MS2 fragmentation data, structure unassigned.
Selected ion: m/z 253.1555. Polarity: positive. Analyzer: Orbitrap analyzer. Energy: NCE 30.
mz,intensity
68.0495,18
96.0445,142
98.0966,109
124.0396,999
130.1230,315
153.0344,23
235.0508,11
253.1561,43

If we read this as [M+H]+, the neutral should be 253.1555 - 1.0073 = 252.1482 Da.
There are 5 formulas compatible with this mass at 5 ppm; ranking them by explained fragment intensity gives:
C13H20N2O3 +3.3 ppm, 98%
C10H21FN2O4 -1.2 ppm, 26%
C11H22F2N2S +4.2 ppm, 8%
C11H25O4P -3.3 ppm, 0%
Taking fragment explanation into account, C13H20N2O3 ranks highest (+3.3 ppm; RDBE 5).
Fragment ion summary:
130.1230 C7H16NO+, loss of C6H5NO2
124.0396 C6H6NO2+, loss of C7H15NO
98.0966 C6H12N+, loss of C7H9NO3
96.0445 C5H6NO+, loss of C8H15NO2
Cleavage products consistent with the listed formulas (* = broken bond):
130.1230 *N1CCC(COC)CC1
124.0396 *C(=O)CCc1ccon1
98.0966 *CC1CCN(*)CC1
96.0445 *CCc1ccon1
The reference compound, COCC1CCN(C(=O)CCc2ccon2)CC1, has the formula C13H20N2O3.
